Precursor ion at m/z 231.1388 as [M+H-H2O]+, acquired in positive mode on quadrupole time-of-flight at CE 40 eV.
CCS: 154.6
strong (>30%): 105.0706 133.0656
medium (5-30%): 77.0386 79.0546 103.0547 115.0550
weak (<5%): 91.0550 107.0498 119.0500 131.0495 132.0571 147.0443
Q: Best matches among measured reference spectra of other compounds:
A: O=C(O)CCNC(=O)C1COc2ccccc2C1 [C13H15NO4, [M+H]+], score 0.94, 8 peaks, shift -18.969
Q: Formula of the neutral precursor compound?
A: C15H20O3
Q: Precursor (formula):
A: C15H19O2+
Q: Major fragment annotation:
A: 133.0656 C9H9O+; 131.0495 C9H7O+; 115.0550 C9H7+; 107.0498 C7H7O+; 105.0706 C8H9+; 103.0547 C8H7+; 79.0546 C6H7+; 77.0386 C6H5+
Q: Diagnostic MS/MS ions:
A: 77.0386 = phenyl
Q: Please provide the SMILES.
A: c1(C2(C(=O)O)CCC2)ccc(OCC(C)C)cc1
